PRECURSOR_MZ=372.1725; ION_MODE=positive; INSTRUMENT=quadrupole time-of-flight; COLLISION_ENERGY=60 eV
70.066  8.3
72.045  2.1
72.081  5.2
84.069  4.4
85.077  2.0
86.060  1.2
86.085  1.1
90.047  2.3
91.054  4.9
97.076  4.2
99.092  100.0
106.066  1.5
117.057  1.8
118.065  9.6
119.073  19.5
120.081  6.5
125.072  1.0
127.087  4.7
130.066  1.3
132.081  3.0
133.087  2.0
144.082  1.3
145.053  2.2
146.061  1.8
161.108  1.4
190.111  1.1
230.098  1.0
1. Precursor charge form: [M+H]+
2. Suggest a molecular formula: C20H22FN3O3
3. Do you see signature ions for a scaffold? 91.054 = benzyl/tropylium
4. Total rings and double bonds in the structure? 11
5. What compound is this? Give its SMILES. CN1CCN(CC(=O)Nc2cccc(COc3cccc(F)c3)c2)CC1=O
6. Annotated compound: N-{3-[(3-fluorophenoxy)methyl]phenyl}-2-(4-methyl-3-oxopiperazin-1-yl)acetamide
